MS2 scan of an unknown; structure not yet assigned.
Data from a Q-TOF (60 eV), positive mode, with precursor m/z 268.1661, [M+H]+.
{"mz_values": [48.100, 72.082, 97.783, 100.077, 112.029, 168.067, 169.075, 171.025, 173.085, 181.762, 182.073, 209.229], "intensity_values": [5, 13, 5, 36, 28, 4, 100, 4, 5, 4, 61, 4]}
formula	C13H21N3O3
smiles	Cc1noc(C)c1CCNC(=O)C1NCCOC1C
